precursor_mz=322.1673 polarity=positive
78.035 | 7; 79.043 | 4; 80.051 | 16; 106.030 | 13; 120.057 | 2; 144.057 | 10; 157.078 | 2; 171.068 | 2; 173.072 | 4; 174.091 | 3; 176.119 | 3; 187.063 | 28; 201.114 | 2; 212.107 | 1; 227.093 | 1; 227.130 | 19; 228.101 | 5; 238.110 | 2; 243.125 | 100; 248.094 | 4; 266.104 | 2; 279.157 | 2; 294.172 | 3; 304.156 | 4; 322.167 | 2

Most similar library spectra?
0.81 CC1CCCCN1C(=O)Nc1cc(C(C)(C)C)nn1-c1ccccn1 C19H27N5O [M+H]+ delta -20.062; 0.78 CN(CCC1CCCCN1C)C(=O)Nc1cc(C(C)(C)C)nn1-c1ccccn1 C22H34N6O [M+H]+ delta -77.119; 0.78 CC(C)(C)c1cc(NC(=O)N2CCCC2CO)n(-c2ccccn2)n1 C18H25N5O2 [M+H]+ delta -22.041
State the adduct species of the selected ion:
[M+H]+
Formula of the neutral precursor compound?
C18H19N5O
Elemental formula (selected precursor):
C18H20N5O+
Determine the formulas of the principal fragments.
243.125 C13H15N4O+, 228.101 C12H12N4O+, 227.130 C13H15N4+, 187.063 C9H7N4O+, 144.057 C8H6N3+, 106.030 C6H4NO+, 80.051 C5H6N+, 78.035 C5H4N+
Functional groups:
amide, pyridine, pyrazole
Enter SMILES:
CC(C)(C)c1cc(NC(=O)c2ccncc2)n(-c2ccccn2)n1
Instrument:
Bruker timsTOF Pro 2
CE:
40 eV
CCS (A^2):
190.7
